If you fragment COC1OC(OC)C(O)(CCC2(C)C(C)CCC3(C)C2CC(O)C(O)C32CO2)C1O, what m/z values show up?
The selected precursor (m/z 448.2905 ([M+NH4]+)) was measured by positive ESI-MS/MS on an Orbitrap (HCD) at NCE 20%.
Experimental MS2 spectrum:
107.049,"42" "C7H7O+"
253.159,"31"
271.169,"60" "C18H23O2+"
285.185,"69" "C19H25O2+"
289.180,"100" "C18H25O3+"
295.170,"38"
303.196,"72" "C19H27O3+"
313.180,"89"
331.191,"94" "C20H27O4+"
345.206,"69" "C21H29O4+"
349.201,"58" "C20H29O5+"
363.217,"67" "C21H31O5+"
